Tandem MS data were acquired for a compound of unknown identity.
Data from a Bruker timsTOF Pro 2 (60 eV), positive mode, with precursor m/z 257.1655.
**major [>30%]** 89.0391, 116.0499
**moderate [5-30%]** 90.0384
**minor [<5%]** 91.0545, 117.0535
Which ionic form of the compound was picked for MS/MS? [M+H]+. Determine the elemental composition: C16H20N2O. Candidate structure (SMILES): C1CC(C2CC2)N(Cc2ccc(C#N)cc2OC)C1.
